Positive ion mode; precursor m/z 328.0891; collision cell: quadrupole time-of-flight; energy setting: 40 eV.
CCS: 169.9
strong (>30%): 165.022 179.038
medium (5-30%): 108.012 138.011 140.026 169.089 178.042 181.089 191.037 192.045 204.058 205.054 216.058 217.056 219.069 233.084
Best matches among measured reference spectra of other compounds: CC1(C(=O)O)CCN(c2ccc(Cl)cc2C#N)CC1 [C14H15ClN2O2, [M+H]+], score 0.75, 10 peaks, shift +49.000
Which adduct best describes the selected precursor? [M+H]+
Possible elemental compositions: C11H16ClF6NO (-1.9 ppm), C12H12ClF2N7 (+2.3 ppm), C14H18ClN3O2S (+3.1 ppm), C12H11F6N3O (+3.6 ppm), C17H14FN3OS (-7.1 ppm); 72 CHNOPSFCl formulas within 10 ppm
What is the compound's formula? C14H18ClN3O2S
Molecular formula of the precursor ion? C14H19ClN3O2S+
Substructures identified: aniline nitrogen, nitrile, sulfonamide, benzene ring, piperidine, aryl chloride
Translate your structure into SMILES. CS(=O)(=O)NCC1CCCN(c2c(Cl)cccc2C#N)C1
